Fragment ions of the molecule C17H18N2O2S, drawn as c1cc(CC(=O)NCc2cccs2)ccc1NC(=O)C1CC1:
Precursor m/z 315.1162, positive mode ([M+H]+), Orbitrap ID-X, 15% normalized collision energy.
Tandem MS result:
97.0103 , 53 (C5H5S+) | 123.0438 , 4 | 174.0911 , 5 (C11H12NO+) | 202.0860 , 33 (C12H12NO2+) | 231.1125 , 100 (C13H15N2O2+) | 315.1146 , 8 (C17H19N2O2S+)
